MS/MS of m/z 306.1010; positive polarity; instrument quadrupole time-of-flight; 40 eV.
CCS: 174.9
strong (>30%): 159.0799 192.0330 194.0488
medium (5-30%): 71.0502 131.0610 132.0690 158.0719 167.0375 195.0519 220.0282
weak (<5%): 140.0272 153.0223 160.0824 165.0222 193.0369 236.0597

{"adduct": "[M+H]+", "formula": "C15H16ClN3O2", "smiles": "O=C(CC1CCCO1)Nc1ccc(Cl)cc1-n1cccn1", "name": "N-[4-chloro-2-(1H-pyrazol-1-yl)phenyl]-2-(oxolan-2-yl)acetamide"}
